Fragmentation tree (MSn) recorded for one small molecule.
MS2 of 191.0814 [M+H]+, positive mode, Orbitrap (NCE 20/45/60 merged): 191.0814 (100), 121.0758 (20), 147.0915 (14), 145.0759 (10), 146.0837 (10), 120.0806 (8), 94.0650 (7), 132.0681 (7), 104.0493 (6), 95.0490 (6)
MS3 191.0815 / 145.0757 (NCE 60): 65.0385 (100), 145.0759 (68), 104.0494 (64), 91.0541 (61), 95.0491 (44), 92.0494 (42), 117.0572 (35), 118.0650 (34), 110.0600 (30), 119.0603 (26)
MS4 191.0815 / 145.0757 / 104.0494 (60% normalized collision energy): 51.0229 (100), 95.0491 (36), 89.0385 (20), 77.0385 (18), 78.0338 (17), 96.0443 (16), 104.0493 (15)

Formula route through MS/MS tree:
C10H11N2O2+, minus CH2O2 gives C9H9N2+, minus C2H3N gives C7H6N+
Question: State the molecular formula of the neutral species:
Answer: C10H10N2O2
Question: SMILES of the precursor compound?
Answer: Cc1nn2c(C)cccc2c1C(=O)O
